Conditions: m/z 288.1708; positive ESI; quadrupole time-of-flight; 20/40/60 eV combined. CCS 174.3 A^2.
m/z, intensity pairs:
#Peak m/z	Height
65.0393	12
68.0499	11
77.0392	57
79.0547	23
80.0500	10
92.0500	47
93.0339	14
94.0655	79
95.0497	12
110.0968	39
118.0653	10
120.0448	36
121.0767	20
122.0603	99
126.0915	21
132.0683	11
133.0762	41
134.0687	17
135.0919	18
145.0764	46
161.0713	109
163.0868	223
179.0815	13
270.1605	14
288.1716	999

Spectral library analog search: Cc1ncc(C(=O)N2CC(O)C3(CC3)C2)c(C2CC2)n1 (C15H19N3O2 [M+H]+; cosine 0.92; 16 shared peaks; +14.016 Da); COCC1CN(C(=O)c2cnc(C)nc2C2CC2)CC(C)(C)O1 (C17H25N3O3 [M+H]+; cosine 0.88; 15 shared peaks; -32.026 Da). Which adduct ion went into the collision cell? [M+H]+. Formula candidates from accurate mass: C8H23ClFN7O (-0.5 ppm), C16H21N3O2 (+0.5 ppm), C13H25ClF3N (+2.7 ppm); 15 CHNOPSFCl formulas within 10 ppm. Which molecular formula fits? C16H21N3O2. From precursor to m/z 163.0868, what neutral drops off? C7H11NO. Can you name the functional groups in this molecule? amide; alcohol; pyrrolidine; pyrimidine. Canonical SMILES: Cc1ncc(C(=O)N2CCC(O)(C3CC3)C2)c(C2CC2)n1. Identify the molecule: 3-cyclopropyl-1-(4-cyclopropyl-2-methylpyrimidine-5-carbonyl)pyrrolidin-3-ol.
